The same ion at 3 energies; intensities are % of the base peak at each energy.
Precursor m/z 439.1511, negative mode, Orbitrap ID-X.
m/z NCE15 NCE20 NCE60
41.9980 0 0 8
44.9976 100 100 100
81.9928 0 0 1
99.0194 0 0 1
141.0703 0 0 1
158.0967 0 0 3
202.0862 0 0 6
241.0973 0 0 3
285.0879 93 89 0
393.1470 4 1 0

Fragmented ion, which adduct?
[M+HCOO]-
Which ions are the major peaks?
285.0879 C15H13N2O4-, 44.9976 CHO2-
Composition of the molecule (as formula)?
C22H22N2O5
Any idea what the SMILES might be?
O=C(NCC(=O)N1CCC2(CC1)OC(=O)c1ccccc12)OCc1ccccc1
